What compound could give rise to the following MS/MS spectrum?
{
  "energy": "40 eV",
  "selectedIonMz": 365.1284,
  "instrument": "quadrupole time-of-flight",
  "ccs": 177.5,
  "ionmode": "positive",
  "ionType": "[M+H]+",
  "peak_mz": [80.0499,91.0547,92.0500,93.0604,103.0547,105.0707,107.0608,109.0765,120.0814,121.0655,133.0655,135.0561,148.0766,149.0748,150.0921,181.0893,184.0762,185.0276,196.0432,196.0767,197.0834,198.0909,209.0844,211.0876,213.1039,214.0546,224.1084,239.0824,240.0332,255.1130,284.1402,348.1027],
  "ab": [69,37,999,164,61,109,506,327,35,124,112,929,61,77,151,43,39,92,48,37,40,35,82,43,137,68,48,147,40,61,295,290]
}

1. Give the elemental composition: C16H20N4O4S
2. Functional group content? methoxy, sulfonamide, urea, benzene ring, pyridine
3. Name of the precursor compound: 3-[2-(4-methoxy-3-sulfamoylphenyl)ethyl]-1-[(pyridin-3-yl)methyl]urea
4. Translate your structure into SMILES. COc1ccc(CCNC(=O)NCc2cccnc2)cc1S(N)(=O)=O
